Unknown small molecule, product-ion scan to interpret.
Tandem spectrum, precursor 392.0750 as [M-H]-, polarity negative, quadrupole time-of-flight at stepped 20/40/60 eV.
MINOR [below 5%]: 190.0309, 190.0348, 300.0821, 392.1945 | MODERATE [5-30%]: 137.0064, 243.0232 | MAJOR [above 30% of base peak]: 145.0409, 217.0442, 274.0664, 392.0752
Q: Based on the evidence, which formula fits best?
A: C17H19N3O4S2
Q: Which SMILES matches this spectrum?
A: CN(C(=O)Cc1csc(NC(=O)c2ccccc2)n1)C1CCS(=O)(=O)C1
Q: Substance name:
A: N-(4-{[(1,1-dioxo-1lambda6-thiolan-3-yl)(methyl)carbamoyl]methyl}-1,3-thiazol-2-yl)benzamide
